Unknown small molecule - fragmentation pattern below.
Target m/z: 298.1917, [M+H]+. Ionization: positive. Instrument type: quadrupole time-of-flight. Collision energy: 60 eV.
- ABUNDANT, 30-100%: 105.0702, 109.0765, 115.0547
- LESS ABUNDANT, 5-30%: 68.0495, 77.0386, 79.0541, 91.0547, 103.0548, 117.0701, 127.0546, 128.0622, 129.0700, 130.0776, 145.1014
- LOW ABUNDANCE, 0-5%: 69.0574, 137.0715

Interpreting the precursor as [M+H]+ gives M = 298.1917 - 1.0073, i.e. 297.1844 Da.
The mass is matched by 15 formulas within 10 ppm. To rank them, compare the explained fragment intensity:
C18H23N3O +1.0 ppm, 100%
C11H20FN9 +6.2 ppm, 97%
C15H24FN3O2 -2.8 ppm, 81%
C16H28NO2P -4.5 ppm, 51%
Fragment-based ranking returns C18H23N3O; error = +1.0 ppm, RDBE = 9.
Explained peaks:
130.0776 C10H10+, loss of C8H14N3O
129.0700 C10H9+, loss of C8H15N3O
128.0622 C10H8+, loss of C8H16N3O
117.0701 C9H9+, loss of C9H15N3O
115.0547 C9H7+, loss of C9H17N3O
109.0765 C6H9N2+, loss of C12H15NO
105.0702 C8H9+, loss of C10H15N3O
91.0547 C7H7+, loss of C11H17N3O; benzyl/tropylium
68.0495 C4H6N+, loss of C14H18N2O
Substructure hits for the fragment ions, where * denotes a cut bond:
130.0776 *CCC(*)c1ccc(C)cc1
129.0700 *CCC(*)c1ccc(C)cc1
117.0701 *CC(*)c1ccc(C)cc1
115.0547 *CC(*)c1ccc(C)cc1
Match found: C18H23N3O / c1(C)n[nH]c(C)c1CC(=O)N1CCCC1c1ccc(C)cc1
